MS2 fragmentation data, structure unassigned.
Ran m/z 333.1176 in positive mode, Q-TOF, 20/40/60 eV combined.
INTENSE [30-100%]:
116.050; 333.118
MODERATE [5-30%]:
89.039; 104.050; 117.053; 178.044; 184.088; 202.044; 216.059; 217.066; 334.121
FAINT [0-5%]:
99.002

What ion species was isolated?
[M+H]+
From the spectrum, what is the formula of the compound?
C19H16N4S
Q: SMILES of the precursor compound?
c1(C#N)ccc(CSc2nnc(-c3ccccc3)n2CC=C)cc1
Structure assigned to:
4-({[5-phenyl-4-(prop-2-en-1-yl)-4H-1,2,4-triazol-3-yl]sulfanyl}methyl)benzonitrile
